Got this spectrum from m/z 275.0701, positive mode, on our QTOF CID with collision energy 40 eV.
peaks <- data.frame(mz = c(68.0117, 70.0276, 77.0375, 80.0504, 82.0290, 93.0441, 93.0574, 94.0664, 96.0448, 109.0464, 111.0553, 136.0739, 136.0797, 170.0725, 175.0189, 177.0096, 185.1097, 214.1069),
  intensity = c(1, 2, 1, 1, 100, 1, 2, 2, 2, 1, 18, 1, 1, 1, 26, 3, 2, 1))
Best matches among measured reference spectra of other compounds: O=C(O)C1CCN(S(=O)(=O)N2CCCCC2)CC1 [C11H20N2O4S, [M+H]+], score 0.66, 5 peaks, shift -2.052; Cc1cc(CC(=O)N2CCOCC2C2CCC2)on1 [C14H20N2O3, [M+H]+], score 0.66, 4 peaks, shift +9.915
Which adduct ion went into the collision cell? [M+H]+
Formula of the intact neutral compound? C10H14N2O5S
Precursor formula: C10H15N2O5S+
Which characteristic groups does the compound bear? carboxylic acid; sulfonamide
Inferred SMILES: n1occc1CS(=O)(=O)N(CC(=O)O)C1CCC1
